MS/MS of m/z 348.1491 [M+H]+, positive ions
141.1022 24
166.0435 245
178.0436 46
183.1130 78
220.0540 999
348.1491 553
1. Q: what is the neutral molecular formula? C16H21N5O2S
2. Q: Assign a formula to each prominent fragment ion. 220.0540 C10H10N3OS+; 183.1130 C9H15N2O2+; 166.0435 C7H8N3S+
3. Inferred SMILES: CC(=O)N1CCN(C(=O)CCNc2ncnc3scc(C)c23)CC1
4. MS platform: Orbitrap ID-X
5. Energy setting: NCE 20%
